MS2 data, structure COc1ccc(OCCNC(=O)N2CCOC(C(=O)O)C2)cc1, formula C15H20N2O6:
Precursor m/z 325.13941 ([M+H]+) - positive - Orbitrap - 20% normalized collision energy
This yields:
TALL (above 30% of base peak) at m/z 132.06551 [C5H10NO3+]	201.08694 [C8H13N2O4+].
MEDIUM (5-30%) at m/z 86.05997 [C4H8NO+]	130.04990 [C5H8NO3+]	325.13940 [C15H21N2O6+].
SHORT (below 5%) at m/z 155.08139 [C7H11N2O2+]	168.10210 [C9H14NO2+]	194.08113 [C10H12NO3+]	279.13431 [C14H19N2O4+].
